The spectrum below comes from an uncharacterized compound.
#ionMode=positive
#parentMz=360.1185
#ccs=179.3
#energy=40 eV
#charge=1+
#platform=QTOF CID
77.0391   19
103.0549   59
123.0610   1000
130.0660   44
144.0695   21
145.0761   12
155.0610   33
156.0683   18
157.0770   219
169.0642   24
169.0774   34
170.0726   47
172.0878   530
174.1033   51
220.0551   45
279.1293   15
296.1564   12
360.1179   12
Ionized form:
[M+H]+
Exact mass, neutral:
359.1104
The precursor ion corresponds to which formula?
C18H19FN3O2S+
Annotated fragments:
123.0610 C8H8F+
m/z 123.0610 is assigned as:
C8H8F+
Which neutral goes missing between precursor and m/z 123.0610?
C10H11N3O2S
Elemental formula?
C18H18FN3O2S
Rings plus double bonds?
11
Can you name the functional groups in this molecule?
sulfonamide; benzene ring; imidazole; aryl fluoride
Structure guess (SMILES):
Cc1ccc(CS(=O)(=O)NCc2ccccc2-n2ccnc2)c(F)c1
